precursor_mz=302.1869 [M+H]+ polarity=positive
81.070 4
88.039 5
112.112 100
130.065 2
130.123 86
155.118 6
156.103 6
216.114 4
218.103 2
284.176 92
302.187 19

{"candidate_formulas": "C10H23N9S (-0.3 ppm), C17H23N3O2 (+2.0 ppm), C14H27N3O2S (-9.2 ppm); 14 CHNOPSFCl formulas within 10 ppm", "formula": "C17H23N3O2", "fragments": "284.176 C17H22N3O+, 156.103 C8H14NO2+, 155.118 C8H15N2O+, 130.123 C7H16NO+, 112.112 C7H14N+", "name": "1-[1-(3-cyanophenyl)ethyl]-3-[(2-hydroxycyclopentyl)methyl]-3-methylurea", "smiles": "CC(NC(=O)N(C)CC1CCCC1O)c1cccc(C#N)c1", "instrument": "Bruker timsTOF Pro 2", "collision_energy": "20 eV", "ccs": "172.7"}
